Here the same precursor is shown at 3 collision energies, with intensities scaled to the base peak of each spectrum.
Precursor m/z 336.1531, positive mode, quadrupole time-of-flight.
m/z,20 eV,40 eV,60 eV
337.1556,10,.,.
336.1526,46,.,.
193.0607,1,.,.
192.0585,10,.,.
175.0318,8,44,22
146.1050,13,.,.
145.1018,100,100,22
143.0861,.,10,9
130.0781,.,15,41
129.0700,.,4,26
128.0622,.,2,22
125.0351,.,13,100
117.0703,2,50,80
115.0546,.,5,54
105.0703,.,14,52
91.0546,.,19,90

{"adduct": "[M+H]+", "fragments": "192.0585 C6H8F2N3O2+; 175.0318 C6H5F2N2O2+; 143.0861 C11H11+; 130.0781 C5H9FN3+; 129.0700 C10H9+; 128.0622 C5H7FN3+; 125.0351 C5H5N2O2+; 117.0703 C9H9+", "formula": "C17H19F2N3O2", "smiles": "Cn1nc(C(=O)NCC2CCCc3ccccc32)cc1OC(F)F"}
